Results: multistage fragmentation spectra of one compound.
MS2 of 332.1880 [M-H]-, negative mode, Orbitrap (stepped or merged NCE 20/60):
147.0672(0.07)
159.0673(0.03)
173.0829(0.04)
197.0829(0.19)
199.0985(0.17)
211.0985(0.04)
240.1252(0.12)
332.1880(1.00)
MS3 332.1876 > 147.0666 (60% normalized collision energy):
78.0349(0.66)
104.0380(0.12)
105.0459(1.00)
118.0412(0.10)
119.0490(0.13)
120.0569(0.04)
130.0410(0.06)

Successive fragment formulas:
C20H22N5- -(C13H15N)-> C7H7N4-
Which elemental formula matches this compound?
C20H23N5
Annotation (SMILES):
Cc1cc2ncnc(N3CC4CN(Cc5ccccc5)CC4C3)c2[nH]1
So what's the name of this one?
2-benzyl-5-{6-methyl-5H-pyrrolo[3,2-d]pyrimidin-4-yl}-octahydropyrrolo[3,4-c]pyrrole
